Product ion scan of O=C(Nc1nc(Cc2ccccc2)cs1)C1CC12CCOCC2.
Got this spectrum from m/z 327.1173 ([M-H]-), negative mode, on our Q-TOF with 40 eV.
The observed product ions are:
97.994 53 C3H2N2S-
116.051 4
141.046 4
146.019 7
149.071 5
179.083 100
188.041 24 C10H8N2S-
189.049 69 C10H9N2S-
327.118 46 C18H19N2O2S-
CCS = 187.3
